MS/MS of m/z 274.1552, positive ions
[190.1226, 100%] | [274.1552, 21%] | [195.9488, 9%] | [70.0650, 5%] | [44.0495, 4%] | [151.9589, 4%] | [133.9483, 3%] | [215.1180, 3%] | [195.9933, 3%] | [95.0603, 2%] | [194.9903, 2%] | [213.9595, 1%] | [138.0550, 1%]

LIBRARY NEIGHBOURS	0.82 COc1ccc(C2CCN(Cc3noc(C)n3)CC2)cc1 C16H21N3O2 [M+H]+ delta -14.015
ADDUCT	[M+H]+
NEUTRAL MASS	273.1477
FORMULA	C15H19N3O2
FRAGMENTS	190.1226 C12H16NO+, 70.0650 C4H8N+, 44.0495 C2H6N+
SMILES	Cc1nc(CN2CCC(c3ccc(O)cc3)CC2)no1
INSTRUMENT	Orbitrap ID-X
COLLISION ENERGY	NCE 20
